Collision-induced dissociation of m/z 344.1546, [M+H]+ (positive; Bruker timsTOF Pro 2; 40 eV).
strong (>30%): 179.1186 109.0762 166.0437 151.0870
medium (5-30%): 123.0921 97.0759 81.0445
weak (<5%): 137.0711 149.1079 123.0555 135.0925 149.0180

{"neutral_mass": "343.1467", "precursor_ion": "C17H22N5OS+", "fragments": "179.1186 C10H15N2O+, 166.0437 C7H8N3S+, 151.0870 C8H11N2O+, 123.0921 C7H11N2+, 109.0762 C6H9N2+", "formula": "C17H21N5OS", "rdbe": "10", "groups": "thiophene, pyrazole, pyrimidine", "smiles": "c1c(C)sc2ncnc(NC3CCCOC3c3cnn(CC)c3)c12"}
